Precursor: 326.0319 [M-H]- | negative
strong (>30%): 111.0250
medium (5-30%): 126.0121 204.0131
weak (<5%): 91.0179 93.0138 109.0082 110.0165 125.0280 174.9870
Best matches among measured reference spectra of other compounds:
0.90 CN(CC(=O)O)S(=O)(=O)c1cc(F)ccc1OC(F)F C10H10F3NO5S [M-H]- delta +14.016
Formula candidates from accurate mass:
C11H12F3NO5S (+1.1 ppm), C12H8F3N5OS (-3.0 ppm), C6H13ClF3N5O3S (+3.7 ppm), C7H6ClF4N9 (+6.4 ppm), C10H15Cl2F4NO2 (-7.4 ppm); 83 CHNOPSFCl formulas within 10 ppm
Molecular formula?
C11H12F3NO5S
Formula, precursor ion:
C11H11F3NO5S-
Structure, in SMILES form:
CC(C(=O)O)N(C)S(=O)(=O)c1cc(F)ccc1OC(F)F
Which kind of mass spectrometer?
Bruker timsTOF Pro 2
Energy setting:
60 eV
CCS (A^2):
167.3
